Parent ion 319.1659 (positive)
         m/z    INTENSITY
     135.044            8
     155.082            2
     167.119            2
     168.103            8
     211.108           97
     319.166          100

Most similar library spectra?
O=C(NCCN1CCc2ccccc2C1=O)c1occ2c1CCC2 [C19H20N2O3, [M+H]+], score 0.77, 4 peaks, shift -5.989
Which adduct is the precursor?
[M+H]+
neutral_monoisotopic_mass:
318.1580
Formulas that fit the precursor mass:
C10H22N8O2S (-0.1 ppm), C17H22N2O4 (+2.1 ppm), C11H23N6O3P (+5.3 ppm), C18H23FN2S (+6.4 ppm); 33 CHNOPSFCl formulas within 10 ppm
Give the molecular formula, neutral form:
C17H22N2O4
Key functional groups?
amide, lactam, alcohol, piperidine, furan
Best-matching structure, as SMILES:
O=C(c1occ2c1CCC2)N1CCC2(CC1)CC(O)CNC2=O
Instrument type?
Bruker timsTOF Pro 2
Which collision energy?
20 eV
CCS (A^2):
174.8
